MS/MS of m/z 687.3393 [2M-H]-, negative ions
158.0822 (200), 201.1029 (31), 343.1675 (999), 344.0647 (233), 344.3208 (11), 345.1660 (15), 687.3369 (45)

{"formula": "C19H24N2O4", "smiles": "CCc1cccc2c(CC(=O)NCC3(C(=O)O)CCOCC3)c[nH]c12", "instrument": "Bruker timsTOF Pro 2", "collision_energy": "stepped 20/40/60 eV", "ccs": "263.8"}
